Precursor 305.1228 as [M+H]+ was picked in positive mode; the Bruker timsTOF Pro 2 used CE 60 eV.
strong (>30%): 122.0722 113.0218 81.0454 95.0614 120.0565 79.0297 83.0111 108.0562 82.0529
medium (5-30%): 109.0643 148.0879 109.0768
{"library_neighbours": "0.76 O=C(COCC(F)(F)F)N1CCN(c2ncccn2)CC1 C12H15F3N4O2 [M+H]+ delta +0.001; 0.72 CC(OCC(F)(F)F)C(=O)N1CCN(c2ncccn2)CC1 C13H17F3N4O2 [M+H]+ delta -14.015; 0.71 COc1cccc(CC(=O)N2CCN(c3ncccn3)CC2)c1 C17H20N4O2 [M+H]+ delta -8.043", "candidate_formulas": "C15H17FN4S (-0.9 ppm), C12H15F3N4O2 (+2.7 ppm), C10H20F3N2O3P (-2.8 ppm), C14H16N4O4 (-5.4 ppm), C15H22F2S2 (+8.0 ppm); 40 CHNOPSFCl formulas within 10 ppm", "formula": "C12H15F3N4O2", "rdbe": "6", "smiles": "O=C(COCC(F)(F)F)N1CCN(c2cnccn2)CC1"}
